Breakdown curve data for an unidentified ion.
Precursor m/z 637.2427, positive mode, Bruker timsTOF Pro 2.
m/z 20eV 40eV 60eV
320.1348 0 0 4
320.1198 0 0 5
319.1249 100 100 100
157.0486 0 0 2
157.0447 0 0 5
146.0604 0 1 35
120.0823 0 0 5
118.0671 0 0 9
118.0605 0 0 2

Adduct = [2M+H]+
Formula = C17H16F2N2O2
Smiles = O=C(NCCc1c(F)cc(O)cc1F)C1CC1c1cccnc1
